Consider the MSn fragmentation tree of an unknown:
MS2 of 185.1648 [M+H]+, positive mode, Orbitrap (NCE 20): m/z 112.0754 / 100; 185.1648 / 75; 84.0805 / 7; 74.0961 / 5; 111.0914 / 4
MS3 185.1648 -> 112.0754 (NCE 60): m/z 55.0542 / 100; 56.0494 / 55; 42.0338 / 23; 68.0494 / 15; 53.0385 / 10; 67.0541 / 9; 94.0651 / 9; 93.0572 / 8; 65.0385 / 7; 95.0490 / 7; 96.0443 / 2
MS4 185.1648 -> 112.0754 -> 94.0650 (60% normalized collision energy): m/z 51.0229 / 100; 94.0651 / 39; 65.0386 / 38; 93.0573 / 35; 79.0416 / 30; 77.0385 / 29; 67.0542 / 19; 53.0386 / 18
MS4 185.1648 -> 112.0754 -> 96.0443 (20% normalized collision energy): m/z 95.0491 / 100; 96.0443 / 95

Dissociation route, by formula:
C10H21N2O+ -(C4H11N)-> C6H10NO+ -(H2O)-> C6H8N+
C10H21N2O+ -(C4H11N)-> C6H10NO+ -(CH4)-> C5H6NO+
1. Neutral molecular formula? C10H20N2O
2. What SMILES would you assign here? CCC(C)NC(=O)C1CCNCC1
3. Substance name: N-(Sec-butyl)piperidine-4-carboxamide
